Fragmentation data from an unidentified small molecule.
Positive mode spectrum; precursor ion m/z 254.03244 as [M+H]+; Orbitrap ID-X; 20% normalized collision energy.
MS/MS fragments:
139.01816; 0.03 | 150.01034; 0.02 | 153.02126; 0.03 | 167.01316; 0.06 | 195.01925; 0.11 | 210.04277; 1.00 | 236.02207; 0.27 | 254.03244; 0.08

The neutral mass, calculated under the [M+H]+ assumption, is 254.03244 - 1.0073 = 253.0252 Da.
13 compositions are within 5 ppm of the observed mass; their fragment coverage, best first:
C9H8N3O4P -0.3 ppm, 100%
C10H8ClN3O3 -1.0 ppm, 100%
C7H11NO7S -1.8 ppm, 92%
Tie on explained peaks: C10H8ClN3O3 vs C9H8N3O4P. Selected C10H8ClN3O3 at -1.0 ppm, RDBE 8.
Annotated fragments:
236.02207 C10H7ClN3O2+, loss of water (H2O)
210.04277 C9H9ClN3O+, loss of carbon dioxide (CO2)
195.01925 C8H6ClN3O+, loss of C2H3O2
Fragmentation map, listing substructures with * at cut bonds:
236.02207 *C(=O)c1cc(OC)nn1-c1ncccc1Cl
210.04277 *c1cc(OC)nn1-c1ncccc1Cl
195.01925 *Oc1cc(*)n(-c2ncccc2Cl)n1
Thus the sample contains 1-(3-chloropyridin-2-yl)-3-methoxy-1H-pyrazole-5-carboxylic acid (C10H8ClN3O3), drawn as COc1cc(C(=O)O)n(-c2ncccc2Cl)n1.
